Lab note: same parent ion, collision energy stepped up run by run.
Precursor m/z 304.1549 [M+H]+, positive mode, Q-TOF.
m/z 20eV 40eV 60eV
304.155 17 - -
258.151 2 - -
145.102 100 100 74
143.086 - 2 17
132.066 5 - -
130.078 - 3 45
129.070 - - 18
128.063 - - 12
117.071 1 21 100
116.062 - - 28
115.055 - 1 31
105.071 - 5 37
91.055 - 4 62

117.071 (C9H9+) becomes the base peak at high energy, while 145.102 (C11H13+) holds that role at low energy.
Elemental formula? C17H21NO4. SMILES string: CC1(C(=O)N2CCOC(C(=O)O)C2)CCCc2ccccc21. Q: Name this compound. 4-(1-methyl-1,2,3,4-tetrahydronaphthalene-1-carbonyl)morpholine-2-carboxylic acid.
